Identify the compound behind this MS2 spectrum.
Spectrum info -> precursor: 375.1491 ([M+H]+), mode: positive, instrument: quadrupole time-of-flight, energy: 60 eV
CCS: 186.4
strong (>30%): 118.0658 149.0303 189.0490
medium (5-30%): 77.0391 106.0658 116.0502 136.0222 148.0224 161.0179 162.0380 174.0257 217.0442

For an [M+H]+ ion, the uncharged species has mass 375.1491 - 1.0073 = 374.1418 Da.
10 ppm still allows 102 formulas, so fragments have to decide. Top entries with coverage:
C11H22N10OS2 -0.3 ppm, 95%
C18H22N4O3S +1.5 ppm, 100%
C15H23FN4O4S -1.6 ppm, 95%
C16H24F2N4S2 +2.1 ppm, 95%
Top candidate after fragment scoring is C18H22N4O3S at +1.5 ppm with RDBE 10.
Given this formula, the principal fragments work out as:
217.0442 C11H9N2OS+, loss of C7H14N2O2
189.0490 C10H9N2S+, loss of C8H14N2O3
174.0257 C9H6N2S+, loss of C9H17N2O3
161.0179 C8H5N2S+, loss of C10H18N2O3
106.0658 C7H8N+, loss of C11H15N3O3S
77.0391 C6H5+, loss of C12H18N4O3S; phenyl
Parts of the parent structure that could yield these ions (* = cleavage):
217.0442 *C(=O)c1csc(N(C)c2ccccc2)n1
189.0490 *c1csc(N(C)c2ccccc2)n1
174.0257 *c1csc(N(*)c2ccccc2)n1
106.0658 *N(C)c1ccccc1
These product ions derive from CC(=O)NCC1CN(C(=O)c2csc(N(C)c3ccccc3)n2)CCO1, molecular formula C18H22N4O3S.
Be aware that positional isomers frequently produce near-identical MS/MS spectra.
